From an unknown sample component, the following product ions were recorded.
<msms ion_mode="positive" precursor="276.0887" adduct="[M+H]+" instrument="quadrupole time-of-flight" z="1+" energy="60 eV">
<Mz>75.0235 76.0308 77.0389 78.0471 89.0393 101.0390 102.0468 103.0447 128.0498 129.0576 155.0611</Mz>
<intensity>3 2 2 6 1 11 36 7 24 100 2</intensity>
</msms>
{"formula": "C15H9N5O", "rdbe": "14", "groups": "benzene ring; pyridine", "smiles": "c1ccc2c(-c3nc(-c4cnccn4)no3)ccnc2c1"}
